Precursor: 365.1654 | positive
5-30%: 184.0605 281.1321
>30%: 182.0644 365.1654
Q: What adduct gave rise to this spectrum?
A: [M+H]+
Q: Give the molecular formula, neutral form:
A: C17H24N4O3S
Q: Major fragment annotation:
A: 281.1321 C14H21N2O2S+, 182.0644 C9H12NOS+
Q: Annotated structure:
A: COC1CC(c2nnc(C)o2)N(C(=O)c2sc(CC(C)C)nc2C)C1
Q: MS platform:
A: Bruker timsTOF Pro 2
Q: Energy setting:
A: 20 eV
Q: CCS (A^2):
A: 185.9
